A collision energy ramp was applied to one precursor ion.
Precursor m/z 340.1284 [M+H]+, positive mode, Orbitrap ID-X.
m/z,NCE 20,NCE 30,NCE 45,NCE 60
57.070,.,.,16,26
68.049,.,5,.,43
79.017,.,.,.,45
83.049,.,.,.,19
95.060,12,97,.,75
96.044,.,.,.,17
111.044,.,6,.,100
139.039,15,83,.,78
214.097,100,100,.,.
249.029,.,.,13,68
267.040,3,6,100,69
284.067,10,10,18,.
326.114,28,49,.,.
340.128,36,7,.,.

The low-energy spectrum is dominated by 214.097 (C12H12N3O+), the high-energy spectrum by 111.044 (C6H7O2+).
- What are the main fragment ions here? 326.114 C17H16N3O4+, 284.067 C14H10N3O4+, 267.040 C14H7N2O4+, 249.029 C14H5N2O3+, 214.097 C12H12N3O+, 139.039 C7H7O3+, 111.044 C6H7O2+, 83.049 C5H7O+
- Molecular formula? C18H17N3O4
- Give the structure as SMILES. c1(C2CC2)nn(Cc2ccc(C(=O)OC)o2)c(=O)n1-c1ccccc1
